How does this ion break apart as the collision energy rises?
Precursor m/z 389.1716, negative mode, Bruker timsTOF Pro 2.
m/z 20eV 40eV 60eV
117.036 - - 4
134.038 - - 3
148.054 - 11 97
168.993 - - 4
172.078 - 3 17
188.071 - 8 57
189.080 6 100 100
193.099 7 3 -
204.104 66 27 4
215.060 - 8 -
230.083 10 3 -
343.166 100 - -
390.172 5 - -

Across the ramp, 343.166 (C19H23N2O4-) is the base peak at the low end and 189.080 (C11H11NO2-) at the high end.
Question: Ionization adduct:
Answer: [M+HCOO]-
Question: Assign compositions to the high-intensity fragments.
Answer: 343.166 C19H23N2O4-, 230.083 C13H12NO3-, 204.104 C12H14NO2-, 189.080 C11H11NO2-, 188.071 C11H10NO2-, 172.078 C11H10NO-, 148.054 C9H8O2-
Question: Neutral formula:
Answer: C19H24N2O4
Question: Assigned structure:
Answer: COc1ccc2oc(C(C)NC(=O)NC3C=CC(CO)C3)c(C)c2c1
